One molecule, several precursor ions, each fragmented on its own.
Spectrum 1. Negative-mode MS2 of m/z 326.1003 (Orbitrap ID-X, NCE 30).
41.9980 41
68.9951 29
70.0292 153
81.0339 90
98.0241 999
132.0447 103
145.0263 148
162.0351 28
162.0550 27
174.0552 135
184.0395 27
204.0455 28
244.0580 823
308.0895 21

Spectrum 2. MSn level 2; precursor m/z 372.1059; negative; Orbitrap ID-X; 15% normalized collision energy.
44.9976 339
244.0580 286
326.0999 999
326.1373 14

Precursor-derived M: 327.1076 from 326.1003 as [M-H]-; 327.1077 from 372.1059 as [M+HCOO]-.
1. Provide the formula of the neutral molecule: C16H16F3NO3
2. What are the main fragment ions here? from the [M-H]- precursor, 174.0552 C10H8NO2-; 145.0263 C7H4F3-; 132.0447 C8H6NO-; 98.0241 C4H4NO2-; 70.0292 C3H4NO-
3. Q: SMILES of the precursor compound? CC(O)(CNC(=O)c1ccccc1C(F)(F)F)Cc1ccco1
